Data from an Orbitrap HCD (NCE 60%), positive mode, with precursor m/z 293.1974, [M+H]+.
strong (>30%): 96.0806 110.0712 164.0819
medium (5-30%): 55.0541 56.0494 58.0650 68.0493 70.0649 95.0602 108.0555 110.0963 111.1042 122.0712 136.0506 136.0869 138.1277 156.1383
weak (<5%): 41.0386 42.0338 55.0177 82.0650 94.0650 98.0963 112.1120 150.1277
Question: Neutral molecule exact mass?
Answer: 292.1899
Question: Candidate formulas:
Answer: C15H24N4O2 (+0.7 ppm), C8H24N10S (-1.7 ppm), C13H29N2O3P (-5.0 ppm); 6 CHNOPSFCl formulas within 5 ppm
Question: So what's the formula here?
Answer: C15H24N4O2
Question: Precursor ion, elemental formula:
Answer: C15H25N4O2+
Question: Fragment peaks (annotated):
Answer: 164.0819 C8H10N3O+, 110.0712 C5H8N3+, 96.0806 C6H10N+
Question: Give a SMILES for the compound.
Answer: Cn1cc(N2CCC(N3CCC(O)C(C)(C)C3)C2=O)cn1
